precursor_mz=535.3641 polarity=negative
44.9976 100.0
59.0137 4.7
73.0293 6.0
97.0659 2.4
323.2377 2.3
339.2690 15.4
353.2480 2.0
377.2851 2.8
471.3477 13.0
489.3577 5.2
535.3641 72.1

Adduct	[M+HCOO]-
Formula	C30H50O5
Fragments	489.3577 C30H49O5-, 471.3477 C30H47O4-, 339.2690 C24H35O-, 73.0293 C3H5O2-, 59.0137 C2H3O2-
Class	Prenol lipids
Smiles	CC12CCC(=O)C(C)(C)C1CCC1(C)C2C(O)CC2=C(C(C)CC(O)C(O)C(C)(C)O)CCC21C
Name	Alisol A
Instrument	Orbitrap ID-X, MSn scans merged into one pseudo-MS2
Collision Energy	NCE 20/30/40/60 merged
